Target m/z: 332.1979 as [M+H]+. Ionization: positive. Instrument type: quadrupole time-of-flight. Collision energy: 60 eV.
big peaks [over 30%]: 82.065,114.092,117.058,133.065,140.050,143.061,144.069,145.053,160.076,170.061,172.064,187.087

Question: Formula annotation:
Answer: C18H25N3O3
Question: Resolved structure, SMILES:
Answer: COCC1CC(OC)CN1Cc1c[nH]nc1-c1ccc(OC)cc1
